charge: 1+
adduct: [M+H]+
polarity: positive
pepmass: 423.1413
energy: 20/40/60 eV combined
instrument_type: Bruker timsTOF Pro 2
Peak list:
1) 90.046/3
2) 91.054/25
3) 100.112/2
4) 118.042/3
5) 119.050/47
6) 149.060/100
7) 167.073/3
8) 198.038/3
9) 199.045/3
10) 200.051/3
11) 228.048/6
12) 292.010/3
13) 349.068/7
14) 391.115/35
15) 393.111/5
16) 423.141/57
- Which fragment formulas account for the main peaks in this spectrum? 391.115 C19H23N2O3S2+; 149.060 C9H9O2+; 119.050 C8H7O+
- Formula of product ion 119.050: C8H7O+
- What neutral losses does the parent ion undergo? CH4O (methanol) to 391.115
- Composition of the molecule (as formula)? C20H26N2O4S2
- Number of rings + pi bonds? 9
- 2D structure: COC(=O)c1cccc(CSc2ccc(S(=O)(=O)N(C(C)C)C(C)C)cn2)c1
